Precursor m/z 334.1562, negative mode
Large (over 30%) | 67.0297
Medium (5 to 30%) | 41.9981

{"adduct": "[M-H]-", "formula": "C20H21N3O2", "fragments": "67.0297 C3H3N2-; 41.9981 CNO-", "smiles": "O=C(NC1CC(Cn2ccnc2)CC1O)c1ccc2ccccc2c1", "instrument": "Orbitrap ID-X", "collision_energy": "NCE 60%"}
